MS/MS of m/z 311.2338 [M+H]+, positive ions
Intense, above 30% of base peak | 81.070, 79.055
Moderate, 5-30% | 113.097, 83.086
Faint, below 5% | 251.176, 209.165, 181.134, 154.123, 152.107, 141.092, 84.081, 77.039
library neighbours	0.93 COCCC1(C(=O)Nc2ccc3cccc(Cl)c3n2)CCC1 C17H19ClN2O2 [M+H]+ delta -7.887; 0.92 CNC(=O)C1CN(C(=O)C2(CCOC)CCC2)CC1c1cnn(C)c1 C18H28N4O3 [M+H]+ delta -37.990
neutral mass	310.2256
candidate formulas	C17H30N2O3 (+2.8 ppm), C17H33ClF2 (+8.5 ppm), C12H28F2N6O (-8.8 ppm); 11 CHNOPSFCl formulas within 10 ppm
formula	C17H30N2O3
fragments	113.097 C7H13O+; 81.070 C6H9+; 79.055 C6H7+
smiles	N1(C(=O)C(C)C)CCCN(C(=O)C2(CCOC)CCC2)CC1
name	1-{4-[1-(2-methoxyethyl)cyclobutanecarbonyl]-1,4-diazepan-1-yl}-2-methylpropan-1-one
instrument	Bruker timsTOF Pro 2
collision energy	40 eV
ccs	170.2
